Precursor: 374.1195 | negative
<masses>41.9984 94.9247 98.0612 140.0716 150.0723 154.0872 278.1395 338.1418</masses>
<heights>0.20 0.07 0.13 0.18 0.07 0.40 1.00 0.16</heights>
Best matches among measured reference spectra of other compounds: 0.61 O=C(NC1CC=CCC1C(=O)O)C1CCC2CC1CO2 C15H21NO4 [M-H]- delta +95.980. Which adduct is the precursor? [M+Cl]-. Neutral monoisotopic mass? 339.1495. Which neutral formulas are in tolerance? C15H27F2NOS2 (-0.3 ppm), C18H18FN5O (+1.7 ppm), C16H23FN3O2P (-3.2 ppm), C17H23ClFN3O (-3.7 ppm), C18H21N5S (-4.9 ppm); 20 CHNOPSFCl formulas within 5 ppm. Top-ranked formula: C18H18FN5O. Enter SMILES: Cn1cc(-c2nn(C)cc2C(=O)Nc2ccc(F)c(C3CC3)c2)cn1. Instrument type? Orbitrap ID-X, MSn scans merged into one pseudo-MS2. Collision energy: stepped or merged NCE 15/20/40/60.
